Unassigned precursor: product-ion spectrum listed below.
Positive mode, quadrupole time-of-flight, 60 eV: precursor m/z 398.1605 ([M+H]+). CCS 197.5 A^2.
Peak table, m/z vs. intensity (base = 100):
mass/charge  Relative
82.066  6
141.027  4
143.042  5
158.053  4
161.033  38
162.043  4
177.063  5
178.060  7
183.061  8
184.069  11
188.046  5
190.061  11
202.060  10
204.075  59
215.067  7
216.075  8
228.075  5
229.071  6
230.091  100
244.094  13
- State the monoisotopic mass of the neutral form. 397.1526
- Which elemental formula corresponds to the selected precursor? C18H20F4N5O+
- Assign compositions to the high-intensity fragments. 228.075 C10H9F3N3+, 216.075 C9H9F3N3+, 82.066 C5H8N+
- m/z 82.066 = C5H8N+
- Loss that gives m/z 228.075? C8H11FN2O
- Suggest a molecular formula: C18H19F4N5O
- Count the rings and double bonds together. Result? 10
- Moieties: amide, tertiary amine, aniline nitrogen, benzene ring, piperazine, pyrimidine, trifluoromethyl
- Annotated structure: c1cc(NC(=O)CN2CCN(c3nc(C)cc(C(F)(F)F)n3)CC2)ccc1F
